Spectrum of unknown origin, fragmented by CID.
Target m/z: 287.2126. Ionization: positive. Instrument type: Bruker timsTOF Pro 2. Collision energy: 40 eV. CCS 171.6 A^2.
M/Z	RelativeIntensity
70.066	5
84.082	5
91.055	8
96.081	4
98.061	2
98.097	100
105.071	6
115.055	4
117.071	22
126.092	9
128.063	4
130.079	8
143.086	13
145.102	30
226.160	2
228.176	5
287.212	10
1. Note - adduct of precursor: [M+H]+
2. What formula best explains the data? C18H26N2O
3. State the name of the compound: N-{1-[(1,2,3,4-tetrahydronaphthalen-2-yl)methyl]piperidin-4-yl}acetamide
4. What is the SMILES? CC(=O)NC1CCN(CC2CCc3ccccc3C2)CC1
